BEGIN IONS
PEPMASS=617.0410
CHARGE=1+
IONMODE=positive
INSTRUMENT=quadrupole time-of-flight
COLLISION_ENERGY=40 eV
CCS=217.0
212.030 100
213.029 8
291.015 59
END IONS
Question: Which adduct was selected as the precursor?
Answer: [2M+H]+
Question: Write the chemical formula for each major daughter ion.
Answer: 291.015 C14H11O3S2+; 212.030 C13H8OS+
Question: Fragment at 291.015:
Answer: C14H11O3S2+
Question: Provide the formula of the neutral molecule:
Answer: C14H12O4S2
Question: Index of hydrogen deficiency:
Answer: 9
Question: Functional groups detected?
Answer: carboxylic acid; sulfone; benzene ring
Question: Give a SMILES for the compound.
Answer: C(=O)(O)c1ccccc1Sc1ccc(S(C)(=O)=O)cc1
